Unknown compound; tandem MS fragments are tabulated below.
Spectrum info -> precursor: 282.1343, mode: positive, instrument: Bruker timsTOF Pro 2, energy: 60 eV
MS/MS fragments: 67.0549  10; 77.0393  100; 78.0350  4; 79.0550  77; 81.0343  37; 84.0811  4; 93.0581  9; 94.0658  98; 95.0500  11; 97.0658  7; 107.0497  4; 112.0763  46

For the [M+H]+ case the neutral comes to 282.1343 - 1.0073 = 281.1270 Da.
Formula: C14H19NO5, +2.5 ppm, RDBE 6 (one of 16 candidates at 10 ppm).
Observed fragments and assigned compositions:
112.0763 C6H10NO+, loss of C8H10O4
95.0500 C6H7O+, loss of C8H13NO4
94.0658 C6H8N+, loss of C8H12O5
81.0343 C5H5O+, loss of C9H15NO4
79.0550 C6H7+, loss of C8H13NO5
77.0393 C6H5+, loss of C8H15NO5
67.0549 C5H7+, loss of C9H13NO5
Structure: O=C(O)C1CC2OCCC2N1C(=O)C1CC2CCC1O2 (C14H19NO5).
